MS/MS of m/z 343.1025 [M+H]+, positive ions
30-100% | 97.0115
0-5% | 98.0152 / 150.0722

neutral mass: 342.0951
candidate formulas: C17H15FN4OS (+0.5 ppm), C7H19ClF3N6O2P (+1.3 ppm), C13H24Cl2N2O2S (+4.9 ppm), C18H16FN2O2P (+5.5 ppm), C11H14N6O7 (+8.3 ppm); 90 CHNOPSFCl formulas within 10 ppm
formula: C17H15FN4OS
groups: amide; benzene ring; thiophene; aryl fluoride
smiles: O=C(c1cn(Cc2cccs2)nn1)N1CCc2ccc(F)cc2C1
instrument: Bruker timsTOF Pro 2
collision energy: 40 eV
ccs: 179.6
